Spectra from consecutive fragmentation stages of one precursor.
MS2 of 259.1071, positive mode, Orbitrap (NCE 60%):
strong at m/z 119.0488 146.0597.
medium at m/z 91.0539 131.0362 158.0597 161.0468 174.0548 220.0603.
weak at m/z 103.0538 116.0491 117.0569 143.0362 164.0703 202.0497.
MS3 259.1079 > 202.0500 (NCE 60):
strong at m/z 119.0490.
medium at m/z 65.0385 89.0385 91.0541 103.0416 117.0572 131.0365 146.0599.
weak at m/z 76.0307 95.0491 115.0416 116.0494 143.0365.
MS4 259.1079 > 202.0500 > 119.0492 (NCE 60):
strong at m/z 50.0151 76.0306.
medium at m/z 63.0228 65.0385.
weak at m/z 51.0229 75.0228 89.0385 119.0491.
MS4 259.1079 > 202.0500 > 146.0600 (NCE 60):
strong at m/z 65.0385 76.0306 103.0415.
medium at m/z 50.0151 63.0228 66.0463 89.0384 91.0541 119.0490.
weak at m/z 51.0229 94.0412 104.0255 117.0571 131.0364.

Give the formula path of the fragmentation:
C14H15N2O3+ -(C3H7N)-> C11H8NO3+ -(C2O2)-> C9H8NO+
{"adduct": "[M+H]+", "formula": "C14H14N2O3", "smiles": "COc1ccc2[nH]c(=O)c(C(=O)NC3CC3)cc2c1"}
